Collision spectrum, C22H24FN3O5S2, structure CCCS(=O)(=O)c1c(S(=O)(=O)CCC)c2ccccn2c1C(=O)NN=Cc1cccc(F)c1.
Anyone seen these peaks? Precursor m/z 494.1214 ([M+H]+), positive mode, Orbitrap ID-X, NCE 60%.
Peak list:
# mass/charge | Intensity | annotation
117.057 | 26 | 
131.073 | 9 | 
132.044 | 14 | C8H6NO+
136.021 | 9 | 
144.044 | 13 | 
146.006 | 7 | 
164.016 | 19 | 
176.034 | 19 | 
208.006 | 100 | 
227.978 | 21 | 
250.053 | 32 | C12H12NO3S+
253.958 | 5 | 
